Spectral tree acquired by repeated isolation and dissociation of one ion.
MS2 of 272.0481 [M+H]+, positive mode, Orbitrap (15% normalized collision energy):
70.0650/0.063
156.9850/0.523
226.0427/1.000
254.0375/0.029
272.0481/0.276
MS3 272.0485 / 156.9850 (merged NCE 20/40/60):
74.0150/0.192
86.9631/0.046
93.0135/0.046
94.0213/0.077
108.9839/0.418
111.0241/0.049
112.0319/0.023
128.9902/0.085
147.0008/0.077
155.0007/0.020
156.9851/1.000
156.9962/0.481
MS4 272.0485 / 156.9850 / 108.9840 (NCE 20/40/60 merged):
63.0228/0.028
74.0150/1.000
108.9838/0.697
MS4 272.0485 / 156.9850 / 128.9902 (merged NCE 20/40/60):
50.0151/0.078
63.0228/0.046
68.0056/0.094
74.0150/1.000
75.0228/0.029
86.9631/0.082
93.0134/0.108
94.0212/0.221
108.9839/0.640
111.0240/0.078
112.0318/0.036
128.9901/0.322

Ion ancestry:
C12H12ClFNO3+, minus C5H9NO2 gives C7H3ClFO+, minus CHFO gives C6H2Cl+
C12H12ClFNO3+, minus C5H9NO2 gives C7H3ClFO+, minus CO gives C6H3ClF+
{"formula": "C12H11ClFNO3", "name": "(2R)-1-(2-chloro-3-fluorobenzoyl)pyrrolidine-2-carboxylic acid", "smiles": "O=C(O)C1CCCN1C(=O)c1cccc(F)c1Cl"}
